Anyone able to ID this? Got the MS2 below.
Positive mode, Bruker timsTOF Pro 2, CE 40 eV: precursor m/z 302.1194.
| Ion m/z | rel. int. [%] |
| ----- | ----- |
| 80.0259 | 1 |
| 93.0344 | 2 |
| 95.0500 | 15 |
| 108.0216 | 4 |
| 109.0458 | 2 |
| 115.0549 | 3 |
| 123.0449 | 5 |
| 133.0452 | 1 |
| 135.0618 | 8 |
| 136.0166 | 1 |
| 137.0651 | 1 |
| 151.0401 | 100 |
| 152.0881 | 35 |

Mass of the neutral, [M+H]+ basis: 302.1194 - 1.0073 = 301.1121 Da
Mass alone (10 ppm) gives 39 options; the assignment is C17H16FNO3, error +2.3 ppm, RDBE 10.
The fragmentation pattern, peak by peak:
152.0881 C9H11FN+, loss of C8H6O3
151.0401 C8H7O3+, loss of C9H10FN
135.0618 C9H8F+, loss of C8H9NO3
Explained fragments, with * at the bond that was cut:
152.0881 *NC1(c2cccc(F)c2)CC1
151.0401 *C(=O)c1ccc(OC)cc1O
135.0618 *C1(c2cccc(F)c2)CC1
The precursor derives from N-[1-(3-fluorophenyl)cyclopropyl]-2-hydroxy-4-methoxybenzamide (C17H16FNO3), SMILES c1cc(F)cc(C2(NC(=O)c3ccc(OC)cc3O)CC2)c1.
